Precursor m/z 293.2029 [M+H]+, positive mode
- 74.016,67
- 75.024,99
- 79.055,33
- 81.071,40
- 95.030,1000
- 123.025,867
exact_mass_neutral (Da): 292.1951. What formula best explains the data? C17H25FN2O. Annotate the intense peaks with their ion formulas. 123.025 C7H4FO+, 95.030 C6H4F+, 81.071 C6H9+. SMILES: CN(C)C1(CNC(=O)c2ccc(F)cc2)CCCCCC1. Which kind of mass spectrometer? Bruker timsTOF Pro 2. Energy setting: 60 eV. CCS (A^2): 170.2.
